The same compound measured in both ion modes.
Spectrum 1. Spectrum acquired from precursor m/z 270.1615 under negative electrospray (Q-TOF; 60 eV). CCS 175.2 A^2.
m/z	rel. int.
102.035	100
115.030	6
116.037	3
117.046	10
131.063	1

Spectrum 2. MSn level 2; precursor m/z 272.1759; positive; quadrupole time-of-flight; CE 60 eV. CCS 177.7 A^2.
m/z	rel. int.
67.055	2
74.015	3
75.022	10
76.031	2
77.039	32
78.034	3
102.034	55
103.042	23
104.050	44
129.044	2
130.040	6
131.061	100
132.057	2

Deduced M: 271.1688 from 270.1615 as [M-H]-, 271.1686 from 272.1759 as [M+H]+.
FORMULA	C16H21N3O
FRAGMENTS	from the [M-H]- precursor, 117.046 C7H5N2-; 116.037 C7H4N2-; 115.030 C7H3N2-; 102.035 C7H4N-
SMILES	CC1CCCC(NC(=O)CNc2ccc(C#N)cc2)C1
NAME	2-[(4-cyanophenyl)amino]-N-(3-methylcyclohexyl)acetamide
